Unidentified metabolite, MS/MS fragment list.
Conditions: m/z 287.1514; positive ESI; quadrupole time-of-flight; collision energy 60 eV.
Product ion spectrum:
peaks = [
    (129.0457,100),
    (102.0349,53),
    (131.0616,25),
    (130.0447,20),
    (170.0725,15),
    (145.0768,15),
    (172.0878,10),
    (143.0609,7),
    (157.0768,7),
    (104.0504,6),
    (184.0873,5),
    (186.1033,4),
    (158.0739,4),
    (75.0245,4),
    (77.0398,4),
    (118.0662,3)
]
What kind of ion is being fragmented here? [M+H]+
Write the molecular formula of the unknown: C15H18N4O2
Putative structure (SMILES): N1(c2cnc3ccccc3n2)CCN(CCOC)C(=O)C1
